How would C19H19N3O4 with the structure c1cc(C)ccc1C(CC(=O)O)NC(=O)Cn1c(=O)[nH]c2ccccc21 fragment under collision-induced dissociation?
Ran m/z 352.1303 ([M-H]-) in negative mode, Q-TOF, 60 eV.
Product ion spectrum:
Peak m/z, rel. int., Annotation
145.0407, 100, C8H5N2O-
117.0463, 40, C7H5N2-
132.0329, 36, C7H4N2O-
147.0562, 16, C8H7N2O-
133.0403, 5, C7H5N2O-
Collision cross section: 184.3
